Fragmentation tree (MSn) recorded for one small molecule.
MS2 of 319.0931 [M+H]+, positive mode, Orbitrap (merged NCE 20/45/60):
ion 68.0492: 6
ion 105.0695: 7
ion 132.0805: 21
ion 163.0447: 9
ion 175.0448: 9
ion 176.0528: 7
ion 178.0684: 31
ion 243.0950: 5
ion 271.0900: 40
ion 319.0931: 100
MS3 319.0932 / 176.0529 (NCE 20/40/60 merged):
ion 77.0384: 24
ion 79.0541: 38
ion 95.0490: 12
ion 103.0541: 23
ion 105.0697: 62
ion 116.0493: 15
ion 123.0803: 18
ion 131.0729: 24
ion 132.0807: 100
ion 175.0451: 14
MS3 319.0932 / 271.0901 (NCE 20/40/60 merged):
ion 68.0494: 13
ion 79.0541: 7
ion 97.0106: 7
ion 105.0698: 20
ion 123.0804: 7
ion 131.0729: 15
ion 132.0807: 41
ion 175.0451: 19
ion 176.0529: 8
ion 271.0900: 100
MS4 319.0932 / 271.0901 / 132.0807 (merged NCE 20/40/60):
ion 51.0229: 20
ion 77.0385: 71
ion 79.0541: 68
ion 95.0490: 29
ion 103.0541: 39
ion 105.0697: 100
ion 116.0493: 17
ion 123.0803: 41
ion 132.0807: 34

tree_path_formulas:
C16H19N2OS2+, minus CH4S gives C15H15N2OS+
Formula	C16H18N2OS2
Smiles	CSc1nc2c(c(=O)n1-c1cc(C)cc(C)c1)SC(C)C2
